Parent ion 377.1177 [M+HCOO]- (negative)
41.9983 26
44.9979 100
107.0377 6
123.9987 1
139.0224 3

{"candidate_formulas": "C11H19F3N2O6 (-0.1 ppm), C17H20N2O3S (+0.1 ppm), C12H27Cl2N2O2P (+2.3 ppm), C14H21FN2O4S (-3.3 ppm), C10H23ClFN4O3P (+4.4 ppm); 38 CHNOPSFCl formulas within 5 ppm", "formula": "C17H20N2O3S", "precursor_ion": "C18H21N2O5S-", "fragments": "139.0224 C7H7OS-, 107.0377 C6H5NO-, 41.9983 CNO-", "smiles": "CCOc1ccc(NC(=O)NCCc2ccc(C(C)=O)s2)cc1", "instrument": "Orbitrap ID-X", "collision_energy": "NCE 60%"}
